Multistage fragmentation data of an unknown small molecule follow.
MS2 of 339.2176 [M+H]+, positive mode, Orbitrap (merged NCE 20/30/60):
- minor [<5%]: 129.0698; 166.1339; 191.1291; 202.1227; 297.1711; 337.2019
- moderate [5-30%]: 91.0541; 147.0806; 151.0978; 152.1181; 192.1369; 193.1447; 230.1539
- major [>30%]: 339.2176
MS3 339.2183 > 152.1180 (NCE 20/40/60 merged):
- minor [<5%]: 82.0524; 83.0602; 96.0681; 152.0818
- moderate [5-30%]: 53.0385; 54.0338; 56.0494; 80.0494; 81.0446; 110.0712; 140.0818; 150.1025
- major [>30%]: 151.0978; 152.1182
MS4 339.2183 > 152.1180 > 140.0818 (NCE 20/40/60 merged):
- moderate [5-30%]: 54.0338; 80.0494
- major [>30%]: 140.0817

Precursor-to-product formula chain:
C20H27N4O+ -(C12H13NO)-> C8H14N3+
1. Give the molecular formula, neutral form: C20H26N4O
2. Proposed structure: Cc1nc(N2CCCC2)nc(C)c1NC(=O)CCCc1ccccc1
